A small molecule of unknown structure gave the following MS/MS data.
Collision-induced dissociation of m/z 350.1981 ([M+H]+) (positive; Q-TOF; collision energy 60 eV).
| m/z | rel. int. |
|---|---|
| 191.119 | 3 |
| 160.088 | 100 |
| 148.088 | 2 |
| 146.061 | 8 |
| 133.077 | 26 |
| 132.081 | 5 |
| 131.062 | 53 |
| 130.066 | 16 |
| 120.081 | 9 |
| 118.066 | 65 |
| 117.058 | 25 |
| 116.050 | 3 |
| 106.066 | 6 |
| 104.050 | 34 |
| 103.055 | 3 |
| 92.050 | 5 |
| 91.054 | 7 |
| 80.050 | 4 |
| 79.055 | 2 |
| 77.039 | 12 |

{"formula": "C20H23N5O", "smiles": "CCN1C(=O)CC(CNc2nc(C)cc(C)c2C#N)C1c1cccnc1"}
